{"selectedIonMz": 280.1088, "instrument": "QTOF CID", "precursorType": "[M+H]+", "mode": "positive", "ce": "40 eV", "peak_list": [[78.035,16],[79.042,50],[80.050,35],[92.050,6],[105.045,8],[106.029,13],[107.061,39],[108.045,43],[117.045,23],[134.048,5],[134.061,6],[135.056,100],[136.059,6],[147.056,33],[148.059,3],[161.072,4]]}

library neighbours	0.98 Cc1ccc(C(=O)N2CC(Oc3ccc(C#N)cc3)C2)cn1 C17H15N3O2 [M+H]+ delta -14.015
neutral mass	279.1008
formula	C16H13N3O2
fragments	135.056 C7H7N2O+; 108.045 C6H6NO+; 79.042 C5H5N+
smiles	c1cc(C#N)ccc1OC1CN(C(=O)c2cccnc2)C1
